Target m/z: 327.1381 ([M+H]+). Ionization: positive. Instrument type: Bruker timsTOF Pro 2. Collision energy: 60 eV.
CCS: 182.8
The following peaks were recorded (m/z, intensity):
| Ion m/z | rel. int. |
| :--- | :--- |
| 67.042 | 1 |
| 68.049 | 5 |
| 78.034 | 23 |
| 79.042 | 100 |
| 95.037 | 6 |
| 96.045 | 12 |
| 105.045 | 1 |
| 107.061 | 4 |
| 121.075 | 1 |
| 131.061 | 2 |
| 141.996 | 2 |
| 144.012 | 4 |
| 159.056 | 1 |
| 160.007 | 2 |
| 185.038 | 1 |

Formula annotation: C15H22N2O4S. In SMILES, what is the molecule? O=S(=O)(c1cccnc1)N(C)CC(=O)OC1CCCCCC1.
